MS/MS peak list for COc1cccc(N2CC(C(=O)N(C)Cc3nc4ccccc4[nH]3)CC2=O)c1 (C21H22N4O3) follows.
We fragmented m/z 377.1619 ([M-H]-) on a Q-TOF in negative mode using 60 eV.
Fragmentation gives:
<p m="84.046" h="0.388"/> = C4H6NO- | <p m="107.038" h="0.285"/> | <p m="112.041" h="0.661"/> = C5H6NO2- | <p m="117.046" h="0.702"/> = C7H5N2- | <p m="122.062" h="0.123"/> = C7H8NO- | <p m="124.040" h="0.138"/> = C6H6NO2- | <p m="130.054" h="1.000"/> = C8H6N2- | <p m="142.041" h="0.122"/> = C8H4N3- | <p m="158.071" h="0.064"/> = C9H8N3- | <p m="160.088" h="0.605"/> = C9H10N3- | <p m="171.092" h="0.051"/> = C11H11N2- | <p m="239.069" h="0.056"/>
Collision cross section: 188.2
